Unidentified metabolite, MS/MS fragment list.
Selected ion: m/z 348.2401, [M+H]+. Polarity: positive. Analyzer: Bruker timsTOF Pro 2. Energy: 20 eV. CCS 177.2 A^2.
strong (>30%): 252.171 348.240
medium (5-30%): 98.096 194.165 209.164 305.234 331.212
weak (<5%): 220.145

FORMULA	C18H29N5O2
SMILES	Cc1cc(C)nn1CC1CCCCN1C(=O)C1CCCN(C(N)=O)C1
